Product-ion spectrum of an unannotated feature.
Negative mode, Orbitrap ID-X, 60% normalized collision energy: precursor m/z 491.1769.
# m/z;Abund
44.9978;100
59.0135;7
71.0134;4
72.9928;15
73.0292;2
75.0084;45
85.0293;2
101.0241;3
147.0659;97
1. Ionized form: [M+HCOO]-
2. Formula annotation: C20H30O11
3. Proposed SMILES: CCC(C)(O)C(O)C(=O)OCc1ccc(OC2OC(CO)C(O)C(O)C2O)c(OC)c1
